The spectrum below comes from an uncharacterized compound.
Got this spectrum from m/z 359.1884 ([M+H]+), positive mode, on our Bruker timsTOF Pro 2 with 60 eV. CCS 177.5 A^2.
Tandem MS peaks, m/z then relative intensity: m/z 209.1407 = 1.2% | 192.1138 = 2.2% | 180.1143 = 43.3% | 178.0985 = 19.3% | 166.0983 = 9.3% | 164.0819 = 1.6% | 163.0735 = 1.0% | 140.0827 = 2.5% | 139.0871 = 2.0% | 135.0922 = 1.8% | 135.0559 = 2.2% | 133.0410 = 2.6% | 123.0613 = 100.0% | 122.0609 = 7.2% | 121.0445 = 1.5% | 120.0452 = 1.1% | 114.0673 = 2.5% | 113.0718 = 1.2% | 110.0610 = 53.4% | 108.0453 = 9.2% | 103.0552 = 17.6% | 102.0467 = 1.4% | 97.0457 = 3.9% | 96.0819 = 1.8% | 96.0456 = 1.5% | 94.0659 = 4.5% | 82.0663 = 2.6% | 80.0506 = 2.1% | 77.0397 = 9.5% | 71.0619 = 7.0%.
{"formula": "C19H23FN4O2", "name": "1-{3-[2-(dimethylamino)-6-hydroxypyrimidin-4-yl]pyrrolidin-1-yl}-2-(2-fluoro-5-methylphenyl)ethan-1-one", "smiles": "Cc1ccc(F)c(CC(=O)N2CCC(c3cc(O)nc(N(C)C)n3)C2)c1"}
